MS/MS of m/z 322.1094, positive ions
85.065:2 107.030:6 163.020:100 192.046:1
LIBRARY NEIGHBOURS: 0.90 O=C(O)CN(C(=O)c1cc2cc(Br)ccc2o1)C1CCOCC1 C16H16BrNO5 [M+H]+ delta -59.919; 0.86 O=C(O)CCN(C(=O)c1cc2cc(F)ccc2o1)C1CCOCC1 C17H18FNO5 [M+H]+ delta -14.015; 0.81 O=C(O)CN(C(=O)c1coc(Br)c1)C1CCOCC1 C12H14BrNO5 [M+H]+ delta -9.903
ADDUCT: [M+H]+
FORMULA: C16H16FNO5
SMILES: O=C(O)CN(C(=O)c1cc2cc(F)ccc2o1)C1CCOCC1
INSTRUMENT: Bruker timsTOF Pro 2
COLLISION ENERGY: 40 eV
CCS: 170.1
